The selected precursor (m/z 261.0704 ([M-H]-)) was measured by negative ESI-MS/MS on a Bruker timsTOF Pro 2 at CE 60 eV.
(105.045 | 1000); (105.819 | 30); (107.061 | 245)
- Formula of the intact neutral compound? C13H14N2O2S
- Interpreted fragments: 107.061 C6H7N2-, 105.045 C6H5N2-
- Write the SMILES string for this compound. Cc1ccc(S(=O)(=O)Nc2cc(C)ccn2)cc1
- Library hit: 4-methyl-N-(4-methylpyridin-2-yl)benzene-1-sulfonamide
